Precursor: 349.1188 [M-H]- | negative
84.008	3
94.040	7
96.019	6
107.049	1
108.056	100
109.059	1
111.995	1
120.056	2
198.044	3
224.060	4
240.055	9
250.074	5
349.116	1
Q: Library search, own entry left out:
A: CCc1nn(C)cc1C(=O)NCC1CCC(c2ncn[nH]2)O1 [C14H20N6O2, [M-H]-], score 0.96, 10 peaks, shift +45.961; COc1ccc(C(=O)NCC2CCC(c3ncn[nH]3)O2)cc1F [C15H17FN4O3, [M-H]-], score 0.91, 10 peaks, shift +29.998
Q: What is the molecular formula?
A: C15H19ClN6O2
Q: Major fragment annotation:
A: 240.055 C10H11ClN3O2-, 108.056 C5H6N3-, 94.040 C4H4N3-
Q: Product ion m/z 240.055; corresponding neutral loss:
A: C5H7N3
Q: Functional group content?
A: amide; pyridine; aryl chloride
Q: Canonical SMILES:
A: n1cnc(C2CCC(CNC(=O)c3cnc(N(C)C)c(Cl)c3)O2)[nH]1
Q: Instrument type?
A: Bruker timsTOF Pro 2
Q: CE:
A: 40 eV
Q: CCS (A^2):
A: 193.3
